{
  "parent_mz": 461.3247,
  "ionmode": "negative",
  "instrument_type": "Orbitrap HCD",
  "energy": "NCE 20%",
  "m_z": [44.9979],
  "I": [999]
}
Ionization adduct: [M+HCOO]-
Mass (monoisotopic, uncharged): 416.3264
Assigned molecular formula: C23H40N6O
Please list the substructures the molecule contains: amide, tertiary amine, piperidine, pyrimidine
Structural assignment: CCCNc1cc(N2CCCC(CCC(=O)NCCN3CCCCCC3)C2)ncn1
What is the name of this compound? N-[2-(AZEPAN-1-YL)ETHYL]-3-{1-[6-(PROPYLAMINO)PYRIMIDIN-4-YL]PIPERIDIN-3-YL}PROPANAMIDE
